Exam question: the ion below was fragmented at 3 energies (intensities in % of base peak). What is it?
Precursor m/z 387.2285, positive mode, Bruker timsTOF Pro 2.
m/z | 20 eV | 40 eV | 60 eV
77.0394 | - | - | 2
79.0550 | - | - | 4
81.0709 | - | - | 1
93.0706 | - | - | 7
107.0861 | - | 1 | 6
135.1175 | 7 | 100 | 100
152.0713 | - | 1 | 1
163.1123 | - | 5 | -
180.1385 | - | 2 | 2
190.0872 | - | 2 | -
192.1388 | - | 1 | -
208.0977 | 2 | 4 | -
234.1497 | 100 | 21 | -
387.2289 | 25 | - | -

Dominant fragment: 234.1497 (C14H20NO2+) at low energy, 135.1175 (C10H15+) at high energy.
ADDUCT	[M+H]+
FRAGMENTS	234.1497 C14H20NO2+; 135.1175 C10H15+
FORMULA	C22H30N2O4
SMILES	COc1ccc(NC(=O)CCNC(=O)C23CC4CC(CC(C4)C2)C3)cc1OC
